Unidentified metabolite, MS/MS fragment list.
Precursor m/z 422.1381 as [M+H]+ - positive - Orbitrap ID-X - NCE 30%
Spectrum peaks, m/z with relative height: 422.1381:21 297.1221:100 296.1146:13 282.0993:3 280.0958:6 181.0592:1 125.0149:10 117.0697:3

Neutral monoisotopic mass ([M+H]+): 422.1381 - 1.0073 = 421.1308 Da
5 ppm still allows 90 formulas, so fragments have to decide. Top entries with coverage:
C14H22Cl2FN9O 0.0 ppm, 100%
C17H17F2N7O4 -0.4 ppm, 100%
C22H20ClN5O2 +0.6 ppm, 100%
C17H25F2N3O3S2 +0.7 ppm, 100%
C21H20N5O3P +1.1 ppm, 100%
No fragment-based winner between C22H20ClN5O2 and C17H17F2N7O4; C22H20ClN5O2 is assigned (+0.6 ppm, RDBE 15).
Breaking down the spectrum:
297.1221 C15H15N5O2+, loss of C7H6Cl
296.1146 C15H14N5O2+, loss of C7H7Cl
125.0149 C7H6Cl+, loss of C15H15N5O2; chlorobenzyl
Cleaved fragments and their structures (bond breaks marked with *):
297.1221 *n1c(N2CCc3ccccc3C2)nc2c1c(=O)[nH]c(=O)n2C
296.1146 *n1c(N2CCc3ccccc3C2)nc2c1c(=O)[nH]c(=O)n2C
125.0149 *Cc1ccccc1Cl
Annotation: Cn1c(=O)[nH]c(=O)c2c1nc(N1CCc3ccccc3C1)n2Cc1ccccc1Cl, C22H20ClN5O2
